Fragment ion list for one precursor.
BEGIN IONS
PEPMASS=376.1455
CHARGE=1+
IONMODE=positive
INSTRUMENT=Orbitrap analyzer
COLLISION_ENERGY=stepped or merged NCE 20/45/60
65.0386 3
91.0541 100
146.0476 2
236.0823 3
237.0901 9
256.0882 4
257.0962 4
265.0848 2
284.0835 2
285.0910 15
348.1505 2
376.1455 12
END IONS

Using [M+H]+, the arithmetic 376.1455 - 1.0073 gives 375.1382 Da for M.
formula_candidates=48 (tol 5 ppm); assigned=C22H18FN3O2; error=-0.2 ppm; rdbe=15
MS2 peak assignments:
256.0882 C14H11FN3O+, loss of C8H8O
91.0541 C7H7+, loss of C15H12FN3O2; benzyl/tropylium
Rough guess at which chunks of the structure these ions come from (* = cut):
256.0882 *c1ccc2c(Nc3cc(O)c(*)cc3F)ncnc2c1
91.0541 *Cc1ccccc1
Assigned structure Cc1cc(F)c(Nc2ncnc3cc(OCc4ccccc4)ccc23)cc1O; molecular formula C22H18FN3O2.
Superclass/class: Organoheterocyclic compounds > Diazanaphthalenes > Benzodiazines
